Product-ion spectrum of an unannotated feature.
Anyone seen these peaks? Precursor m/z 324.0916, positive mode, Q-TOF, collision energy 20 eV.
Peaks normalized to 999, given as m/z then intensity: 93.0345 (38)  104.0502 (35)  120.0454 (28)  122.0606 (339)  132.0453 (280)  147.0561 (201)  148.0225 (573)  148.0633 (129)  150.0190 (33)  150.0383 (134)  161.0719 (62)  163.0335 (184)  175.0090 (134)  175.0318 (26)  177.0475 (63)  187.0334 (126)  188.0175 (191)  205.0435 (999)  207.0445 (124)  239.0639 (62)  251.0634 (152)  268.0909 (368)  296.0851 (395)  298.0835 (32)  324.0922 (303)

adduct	[M+H]+
neutral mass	323.0841
fragments	205.0435 C10H9N2OS+; 188.0175 C10H6NOS+; 163.0335 C8H7N2S+; 150.0383 C8H8NS+; 148.0225 C8H6NS+
formula	C16H13N5OS
smiles	O=C(Cn1nnc2ccccc21)NCc1nc2ccccc2s1
